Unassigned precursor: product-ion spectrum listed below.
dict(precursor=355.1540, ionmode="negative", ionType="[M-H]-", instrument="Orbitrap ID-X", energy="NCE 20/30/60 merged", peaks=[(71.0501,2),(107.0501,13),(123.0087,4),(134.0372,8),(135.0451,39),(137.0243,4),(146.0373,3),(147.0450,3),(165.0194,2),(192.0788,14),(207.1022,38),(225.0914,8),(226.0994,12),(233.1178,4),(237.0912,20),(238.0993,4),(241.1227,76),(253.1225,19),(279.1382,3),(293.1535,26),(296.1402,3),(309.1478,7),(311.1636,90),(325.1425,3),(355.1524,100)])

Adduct [M-H]- -> M = 355.1540 + 1.0073 = 356.1613 Da
We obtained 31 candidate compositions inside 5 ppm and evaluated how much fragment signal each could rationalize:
C15H25N4O4P -0.2 ppm, 98%
C14H21FN6O4 +1.2 ppm, 100%
C11H22F2N6O5 -2.0 ppm, 83%
C21H24O5 -3.1 ppm, 100%
C9H22ClFN10O2 +3.7 ppm, 83%
Tie-break: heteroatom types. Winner C21H24O5 (-3.1 ppm, RDBE 10); runner-up C14H21FN6O4 needs more element kinds.
Fragment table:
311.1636 C20H23O3-, loss of carbon dioxide (CO2)
293.1535 C20H21O2-, loss of CH2O3
253.1225 C17H17O2-, loss of C4H6O3
241.1227 C16H17O2-, loss of C5H6O3
237.0912 C16H13O2-, loss of C5H10O3
207.1022 C12H15O3-, loss of C9H8O2
192.0788 C11H12O3-, loss of C10H11O2
135.0451 C8H7O2-, loss of C13H16O3
107.0501 C7H7O-, loss of C14H16O4
Fragment-to-structure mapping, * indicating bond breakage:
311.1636 *c1c(CCc2ccccc2)cc(OC)c2c1OC(C(C)(C)O)C2
293.1535 *c1c(CCc2ccccc2)cc(OC)c2c1OC(C(*)(C)C)C2
253.1225 *c1c(CCc2ccccc2)cc(OC)c2c1OC(*)C2
207.1022 *c1cc(OC)c2c(c1*)OC(C(C)(C)O)C2
The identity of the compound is COc1cc(CCc2ccccc2)c(C(=O)O)c2c1CC(C(C)(C)O)O2, formula C21H24O5.
Remember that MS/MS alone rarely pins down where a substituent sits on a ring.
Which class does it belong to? Phenylpropanoids and polyketides / Stilbenes
